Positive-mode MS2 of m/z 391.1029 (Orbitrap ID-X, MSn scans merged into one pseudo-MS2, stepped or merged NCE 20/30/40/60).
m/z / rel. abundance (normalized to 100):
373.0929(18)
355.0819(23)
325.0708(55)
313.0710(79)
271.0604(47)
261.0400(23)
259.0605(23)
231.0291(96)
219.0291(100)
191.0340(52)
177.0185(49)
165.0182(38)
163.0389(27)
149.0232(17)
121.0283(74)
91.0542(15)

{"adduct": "[M+H-H2O]+", "neutral_mass": "408.1056", "formula": "C19H20O10", "fragments": "313.0710 C17H13O6+; 231.0291 C12H7O5+; 219.0291 C11H7O5+", "smiles": "O=C(c1ccc(O)cc1)c1c(O)cc(O)c(C2OC(CO)C(O)C(O)C2O)c1O", "name": "Iriflophenone 3-C-glucoside", "reported_from": "Aquilaria sinensis"}
